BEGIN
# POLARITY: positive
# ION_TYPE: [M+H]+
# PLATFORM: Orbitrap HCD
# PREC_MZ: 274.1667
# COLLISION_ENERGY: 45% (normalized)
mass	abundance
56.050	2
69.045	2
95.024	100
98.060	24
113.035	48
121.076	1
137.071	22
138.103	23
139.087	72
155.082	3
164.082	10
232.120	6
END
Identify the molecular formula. C14H19N5O. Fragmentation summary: 232.120 C11H14N5O+, 164.082 C8H10N3O+, 139.087 C7H11N2O+, 138.103 C7H12N3+, 137.071 C7H9N2O+, 95.024 C4H3N2O+. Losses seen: C3H6 (propene) to 232.120. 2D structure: CCc1cc(NC(=O)c2ccnn2C(C)C)nc(C)n1.
